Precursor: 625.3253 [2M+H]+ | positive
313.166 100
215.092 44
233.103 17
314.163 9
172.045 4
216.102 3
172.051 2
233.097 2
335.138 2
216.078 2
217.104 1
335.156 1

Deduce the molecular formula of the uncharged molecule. C17H20N4O2
Report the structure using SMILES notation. O=C(c1cnn(-c2ccccc2)n1)N1CCOC2CCCCC21
Instrument: Bruker timsTOF Pro 2
Energy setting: 40 eV
CCS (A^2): 246.7
